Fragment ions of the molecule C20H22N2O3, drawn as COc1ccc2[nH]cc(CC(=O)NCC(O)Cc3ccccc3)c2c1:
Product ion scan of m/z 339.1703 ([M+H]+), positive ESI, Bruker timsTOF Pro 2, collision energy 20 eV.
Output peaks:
Abundant: m/z 117.070	134.097	152.107	160.076	321.160	339.171
Less abundant: m/z 91.055	217.098
Low abundance: m/z 188.071	189.103
Ion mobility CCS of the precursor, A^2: 182.2
